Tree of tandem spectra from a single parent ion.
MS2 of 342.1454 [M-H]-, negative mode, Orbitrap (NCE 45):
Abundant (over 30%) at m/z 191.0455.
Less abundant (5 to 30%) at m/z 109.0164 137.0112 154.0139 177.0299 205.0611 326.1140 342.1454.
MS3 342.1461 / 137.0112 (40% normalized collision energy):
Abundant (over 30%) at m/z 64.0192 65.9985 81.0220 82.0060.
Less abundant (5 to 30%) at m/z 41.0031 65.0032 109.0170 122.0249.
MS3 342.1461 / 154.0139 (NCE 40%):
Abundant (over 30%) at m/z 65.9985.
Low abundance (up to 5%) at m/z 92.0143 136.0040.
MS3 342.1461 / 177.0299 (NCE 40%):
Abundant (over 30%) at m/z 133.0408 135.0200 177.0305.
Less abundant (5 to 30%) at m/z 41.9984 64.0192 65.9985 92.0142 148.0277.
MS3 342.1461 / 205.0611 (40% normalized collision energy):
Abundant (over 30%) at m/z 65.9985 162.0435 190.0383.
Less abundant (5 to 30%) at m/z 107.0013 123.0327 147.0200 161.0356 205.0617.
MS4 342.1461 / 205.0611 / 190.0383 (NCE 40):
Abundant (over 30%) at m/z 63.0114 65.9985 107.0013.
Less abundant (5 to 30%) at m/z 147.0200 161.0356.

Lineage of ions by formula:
C18H20N3O4-, minus C12H17N2O gives C6H3NO3-
C18H20N3O4-, minus C10H15NO gives C8H5N2O3-
C18H20N3O4-, minus C8H11NO gives C10H9N2O3-, minus CH3 gives C9H6N2O3-
So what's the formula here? C18H21N3O4
Translate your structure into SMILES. COc1cccc(N2CCN(C(=O)c3c[nH]c(=O)cc3OC)CC2)c1
